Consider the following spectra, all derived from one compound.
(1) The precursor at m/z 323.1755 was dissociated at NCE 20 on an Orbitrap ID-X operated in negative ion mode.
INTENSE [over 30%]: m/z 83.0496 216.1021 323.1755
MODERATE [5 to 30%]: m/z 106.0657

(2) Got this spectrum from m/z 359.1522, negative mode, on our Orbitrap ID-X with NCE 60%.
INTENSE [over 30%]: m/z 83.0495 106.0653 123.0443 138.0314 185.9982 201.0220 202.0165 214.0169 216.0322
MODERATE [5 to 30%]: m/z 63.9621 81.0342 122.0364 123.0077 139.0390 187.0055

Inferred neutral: 324.1828 from 323.1755 as [M-H]-; 324.1828 from 359.1522 as [M+Cl]-
What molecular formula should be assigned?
C20H24N2O2
MS2 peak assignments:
from the [M+Cl]- precursor, 106.0653 C7H8N-, 83.0495 C5H7O-, 81.0342 C5H5O-
Write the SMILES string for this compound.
Cc1cccc(NC(=O)CCCCC(=O)Nc2cccc(C)c2)c1
